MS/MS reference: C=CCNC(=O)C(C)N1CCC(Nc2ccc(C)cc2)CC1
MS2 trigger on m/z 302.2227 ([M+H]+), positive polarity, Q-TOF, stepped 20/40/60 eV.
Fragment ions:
{195.150 ... 100 C11H19N2O+; 110.097 ... 47 C7H12N+; 302.223 ... 38 C18H28N3O+; 98.097 ... 33 C6H12N+; 217.170 ... 20 C14H21N2+; 160.113 ... 15 C11H14N+; 84.082 ... 5 C5H10N+; 141.103 ... 3 C7H13N2O+}
Ion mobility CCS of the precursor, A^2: 178.3
